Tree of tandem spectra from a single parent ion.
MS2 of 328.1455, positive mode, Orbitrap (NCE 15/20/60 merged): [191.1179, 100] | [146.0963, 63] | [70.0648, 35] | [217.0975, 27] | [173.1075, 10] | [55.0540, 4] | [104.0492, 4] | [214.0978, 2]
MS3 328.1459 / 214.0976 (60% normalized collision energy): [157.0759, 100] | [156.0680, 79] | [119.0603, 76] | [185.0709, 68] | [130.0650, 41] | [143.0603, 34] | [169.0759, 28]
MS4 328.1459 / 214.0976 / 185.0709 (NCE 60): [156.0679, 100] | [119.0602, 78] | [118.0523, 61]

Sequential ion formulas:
C18H19FN3O2+, minus C6H7FO gives C12H12N3O+, minus CH3N gives C11H9N2O+
How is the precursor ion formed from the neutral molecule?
[M+H]+
Composition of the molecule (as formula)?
C18H18FN3O2
Structural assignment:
O=C(Nc1cccc(F)c1)NC1CCCN(c2ccccc2)C1=O
